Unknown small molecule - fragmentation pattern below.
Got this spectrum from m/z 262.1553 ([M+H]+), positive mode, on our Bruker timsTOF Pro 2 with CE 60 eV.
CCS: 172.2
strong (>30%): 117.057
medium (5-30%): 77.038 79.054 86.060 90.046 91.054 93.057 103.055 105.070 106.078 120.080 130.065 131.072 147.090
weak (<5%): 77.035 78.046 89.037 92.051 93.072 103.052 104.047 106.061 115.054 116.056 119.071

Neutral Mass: 261.1477
Precursor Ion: C14H20N3O2+
Fragments: 131.072 C9H9N+; 130.065 C9H8N+; 117.057 C8H7N+; 93.057 C6H7N+; 86.060 C4H8NO+
Diagnostic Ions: 91.054 = benzyl/tropylium; 77.038 = phenyl
Formula: C14H19N3O2
Rdbe: 7
Groups: amide, secondary amine, benzene ring, morpholine
Smiles: O=C(NCc1ccc2c(c1)CNC2)C1COCCN1
